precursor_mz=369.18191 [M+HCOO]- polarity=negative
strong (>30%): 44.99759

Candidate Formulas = C20H24N2O2 (-0.2 ppm), C13H24N8S (-2.3 ppm), C15H27F3N2S (-3.1 ppm), C14H30Cl2N4 (-3.2 ppm), C17H25FN2O3 (-3.7 ppm); 13 CHNOPSFCl formulas within 5 ppm
Formula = C20H24N2O2
Smiles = CCc1nc2ccccc2n1CC(O)COc1ccc(C)c(C)c1
Instrument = Orbitrap ID-X
Collision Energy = 60% (normalized)
